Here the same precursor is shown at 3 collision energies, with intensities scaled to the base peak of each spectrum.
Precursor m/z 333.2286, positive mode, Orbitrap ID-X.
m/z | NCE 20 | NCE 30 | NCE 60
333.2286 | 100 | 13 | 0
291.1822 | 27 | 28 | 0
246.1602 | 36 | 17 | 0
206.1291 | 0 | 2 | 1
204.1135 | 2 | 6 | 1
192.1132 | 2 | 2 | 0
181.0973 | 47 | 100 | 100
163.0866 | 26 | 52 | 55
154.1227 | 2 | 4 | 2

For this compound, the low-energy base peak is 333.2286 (C18H29N4O2+) and the high-energy base peak is 181.0973 (C9H13N2O2+).
{"adduct": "[M+H]+", "formula": "C18H28N4O2", "smiles": "CC1CN(C(=O)c2nn(C)c3c2CCCC3)CC1N1CCOCC1"}
